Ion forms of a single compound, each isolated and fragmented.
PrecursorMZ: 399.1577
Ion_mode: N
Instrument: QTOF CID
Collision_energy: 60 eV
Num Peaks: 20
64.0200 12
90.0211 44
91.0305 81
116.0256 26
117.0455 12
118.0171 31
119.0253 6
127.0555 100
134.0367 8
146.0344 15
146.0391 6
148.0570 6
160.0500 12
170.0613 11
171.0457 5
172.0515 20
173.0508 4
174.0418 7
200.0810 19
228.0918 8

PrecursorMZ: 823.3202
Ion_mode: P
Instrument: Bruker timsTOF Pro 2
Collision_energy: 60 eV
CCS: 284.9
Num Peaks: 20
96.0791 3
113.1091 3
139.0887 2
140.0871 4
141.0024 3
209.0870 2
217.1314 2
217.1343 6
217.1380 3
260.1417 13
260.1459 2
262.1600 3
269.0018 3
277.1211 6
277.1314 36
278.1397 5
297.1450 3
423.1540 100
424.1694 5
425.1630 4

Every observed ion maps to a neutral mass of 400.1650 from 399.1577 as [M-H]-, 400.1655 from 823.3202 as [2M+Na]+.
formula	C22H20N6O2
fragments	from the [2M+Na]+ precursor, 423.1540 C22H20N6NaO2+, 277.1314 C16H18N2NaO+, 113.1091 C6H13N2+
smiles	O=C(NC1CCCN(C(=O)c2cnc3[nH]nnc3c2)C1)c1ccc2ccccc2c1
name	N-(1-{3H-[1,2,3]triazolo[4,5-b]pyridine-6-carbonyl}piperidin-3-yl)naphthalene-2-carboxamide
